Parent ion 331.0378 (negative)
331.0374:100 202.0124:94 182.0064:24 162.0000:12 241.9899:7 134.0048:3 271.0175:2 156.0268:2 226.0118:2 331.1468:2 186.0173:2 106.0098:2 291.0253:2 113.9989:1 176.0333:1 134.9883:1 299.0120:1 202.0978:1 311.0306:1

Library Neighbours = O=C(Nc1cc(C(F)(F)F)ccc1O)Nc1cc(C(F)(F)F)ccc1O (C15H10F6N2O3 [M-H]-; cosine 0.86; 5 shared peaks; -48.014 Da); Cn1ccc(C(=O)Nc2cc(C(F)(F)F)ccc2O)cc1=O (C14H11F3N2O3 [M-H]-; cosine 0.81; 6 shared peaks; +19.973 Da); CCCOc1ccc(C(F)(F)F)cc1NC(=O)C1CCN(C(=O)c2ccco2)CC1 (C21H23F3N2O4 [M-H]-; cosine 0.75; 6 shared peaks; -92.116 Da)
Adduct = [M-H]-
Candidate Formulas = C13H11F3N2O3S (+2.5 ppm), C11H13F4O5P (+4.2 ppm), C10H15ClF6OS (+4.3 ppm), C9H15F6O2PS (+4.9 ppm), C21H10F2S (-6.2 ppm); 112 CHNOPSFCl formulas within 10 ppm
Formula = C13H11F3N2O3S
Groups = amide; phenol; methoxy; benzene ring; thiazole; trifluoromethyl
Smiles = FC(F)(F)c1ccc(O)c(NC(=O)c2csc(COC)n2)c1
Instrument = Bruker timsTOF Pro 2
Collision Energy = stepped 20/40/60 eV
Ccs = 174.4
